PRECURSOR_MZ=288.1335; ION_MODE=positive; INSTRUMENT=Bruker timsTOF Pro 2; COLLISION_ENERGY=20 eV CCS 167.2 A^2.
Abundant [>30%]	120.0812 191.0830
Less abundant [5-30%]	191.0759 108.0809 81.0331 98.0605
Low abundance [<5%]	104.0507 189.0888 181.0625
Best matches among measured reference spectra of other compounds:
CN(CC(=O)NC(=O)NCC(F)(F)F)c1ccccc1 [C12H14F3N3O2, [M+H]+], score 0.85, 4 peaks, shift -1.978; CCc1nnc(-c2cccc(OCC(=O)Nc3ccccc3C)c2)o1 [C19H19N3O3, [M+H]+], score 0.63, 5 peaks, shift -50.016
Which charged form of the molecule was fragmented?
[M+H]+
Neutral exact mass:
287.1270
What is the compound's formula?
C15H17N3O3
Substructures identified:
amide, imide, aniline nitrogen, urea, benzene ring, furan
Candidate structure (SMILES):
CN(CC(=O)NC(=O)NCc1ccco1)c1ccccc1
What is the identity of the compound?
3-[(furan-2-yl)methyl]-1-{2-[methyl(phenyl)amino]acetyl}urea
